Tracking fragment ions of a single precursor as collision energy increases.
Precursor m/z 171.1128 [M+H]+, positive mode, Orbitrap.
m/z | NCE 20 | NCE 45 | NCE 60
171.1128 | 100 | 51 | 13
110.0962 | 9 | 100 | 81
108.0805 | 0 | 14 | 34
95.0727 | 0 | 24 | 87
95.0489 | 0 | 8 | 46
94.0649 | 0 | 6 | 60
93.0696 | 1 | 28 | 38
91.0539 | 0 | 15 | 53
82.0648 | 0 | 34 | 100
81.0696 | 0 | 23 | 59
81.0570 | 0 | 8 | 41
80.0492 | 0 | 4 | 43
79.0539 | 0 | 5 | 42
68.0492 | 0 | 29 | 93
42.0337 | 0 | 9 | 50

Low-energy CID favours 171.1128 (C8H15N2O2+), whereas high-energy CID favours 82.0648 (C5H8N+).
FRAGMENTS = 110.0962 C7H12N+, 108.0805 C7H10N+, 95.0727 C6H9N+, 94.0649 C6H8N+, 93.0696 C7H9+, 91.0539 C7H7+, 82.0648 C5H8N+, 81.0696 C6H9+
FORMULA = C8H14N2O2
SMILES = NC1(C(=O)O)CN2CCC1CC2
